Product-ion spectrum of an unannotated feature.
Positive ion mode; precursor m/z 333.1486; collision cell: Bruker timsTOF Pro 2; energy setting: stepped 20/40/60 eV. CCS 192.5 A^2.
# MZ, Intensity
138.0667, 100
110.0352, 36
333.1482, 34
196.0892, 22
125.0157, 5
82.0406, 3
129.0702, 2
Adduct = [M+H]+
Formula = C17H21ClN4O
Groups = urea, benzene ring, piperidine, pyrazole, aryl chloride
Smiles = CCn1cc(NC(=O)N2CCC(c3ccc(Cl)cc3)CC2)cn1
Name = 4-(4-chlorophenyl)-N-(1-ethyl-1H-pyrazol-4-yl)piperidine-1-carboxamide
